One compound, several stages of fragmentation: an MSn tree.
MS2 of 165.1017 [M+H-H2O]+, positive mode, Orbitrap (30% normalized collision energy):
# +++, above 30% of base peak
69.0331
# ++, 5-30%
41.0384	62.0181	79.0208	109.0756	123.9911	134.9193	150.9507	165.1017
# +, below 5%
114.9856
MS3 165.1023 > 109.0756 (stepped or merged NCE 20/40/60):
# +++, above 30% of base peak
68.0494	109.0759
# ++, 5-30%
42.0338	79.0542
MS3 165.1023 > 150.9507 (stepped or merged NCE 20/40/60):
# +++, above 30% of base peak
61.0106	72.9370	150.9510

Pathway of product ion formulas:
C9H13N2O+ -(C3H4O)-> C6H9N2+
- From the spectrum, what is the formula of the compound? C9H14N2O2
- SMILES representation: Cc1cc(C)n(CC(C)C(=O)O)n1
